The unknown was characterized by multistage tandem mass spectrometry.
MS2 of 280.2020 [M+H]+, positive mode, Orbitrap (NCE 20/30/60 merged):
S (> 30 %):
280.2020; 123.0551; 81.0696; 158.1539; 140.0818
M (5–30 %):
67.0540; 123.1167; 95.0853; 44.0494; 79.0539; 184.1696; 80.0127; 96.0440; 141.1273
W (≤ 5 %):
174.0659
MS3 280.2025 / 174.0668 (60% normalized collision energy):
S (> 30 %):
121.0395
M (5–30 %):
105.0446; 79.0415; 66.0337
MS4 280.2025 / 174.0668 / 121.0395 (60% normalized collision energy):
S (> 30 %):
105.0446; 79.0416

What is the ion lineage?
C15H26N3O2+, minus C6H18O gives C9H8N3O+, minus C3H3N gives C6H5N2O+
Formula	C15H25N3O2
Smiles	CC(NC(CCO)C1CCCCC1)c1ccc(=O)[nH]n1
